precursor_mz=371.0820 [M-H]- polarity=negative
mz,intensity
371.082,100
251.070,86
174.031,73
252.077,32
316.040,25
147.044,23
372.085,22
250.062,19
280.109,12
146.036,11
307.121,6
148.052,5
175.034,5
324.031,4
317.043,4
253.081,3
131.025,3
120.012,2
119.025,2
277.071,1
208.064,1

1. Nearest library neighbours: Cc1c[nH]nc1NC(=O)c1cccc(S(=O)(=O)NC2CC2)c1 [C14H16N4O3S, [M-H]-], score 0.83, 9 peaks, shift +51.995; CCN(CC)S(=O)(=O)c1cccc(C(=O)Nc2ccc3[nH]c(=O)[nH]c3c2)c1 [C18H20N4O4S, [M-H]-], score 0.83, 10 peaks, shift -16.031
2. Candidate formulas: C17H16N4O4S (+0.1 ppm), C9H17F5N4O4S (+0.6 ppm), C9H15ClF2N8O4 (+5.4 ppm), C9H12F4N8O4 (-6.7 ppm), C19H14F2N2O4 (-7.8 ppm); 149 CHNOPSFCl formulas within 10 ppm
3. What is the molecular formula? C17H16N4O4S
4. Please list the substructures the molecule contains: amide, sulfonamide, benzene ring, imidazole
5. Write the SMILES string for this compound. O=C(Nc1ccc2[nH]c(=O)[nH]c2c1)c1cccc(S(=O)(=O)NC2CC2)c1
6. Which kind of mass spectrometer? Bruker timsTOF Pro 2
7. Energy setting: stepped 20/40/60 eV
8. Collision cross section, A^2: 175.4
